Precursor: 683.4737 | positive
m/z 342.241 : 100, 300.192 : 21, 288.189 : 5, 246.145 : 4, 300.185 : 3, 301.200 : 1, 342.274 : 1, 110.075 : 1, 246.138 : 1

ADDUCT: [2M+H]+
FORMULA: C18H27N7
FRAGMENTS: 342.241 C18H28N7+; 300.192 C15H22N7+; 246.145 C11H16N7+
SMILES: CC(C)n1cnnc1C1CCN(c2cc(NCC3CC3)ncn2)CC1
INSTRUMENT: Bruker timsTOF Pro 2
COLLISION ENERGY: 60 eV
CCS: 266.8
